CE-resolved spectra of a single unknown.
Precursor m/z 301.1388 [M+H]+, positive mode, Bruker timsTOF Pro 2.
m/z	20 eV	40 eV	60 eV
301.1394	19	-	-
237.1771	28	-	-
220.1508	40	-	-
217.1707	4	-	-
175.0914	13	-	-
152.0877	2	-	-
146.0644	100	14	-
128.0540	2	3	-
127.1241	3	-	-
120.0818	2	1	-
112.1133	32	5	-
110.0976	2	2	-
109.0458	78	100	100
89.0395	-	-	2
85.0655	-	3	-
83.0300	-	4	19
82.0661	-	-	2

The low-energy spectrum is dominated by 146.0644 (C6H12NOS+), the high-energy spectrum by 109.0458 (C7H6F+).
Fragments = 146.0644 C6H12NOS+; 112.1133 C7H14N+; 109.0458 C7H6F+
Formula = C14H21FN2O2S
Smiles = CC1CCCN(S(=O)(=O)Cc2ccc(F)cc2)C1CN
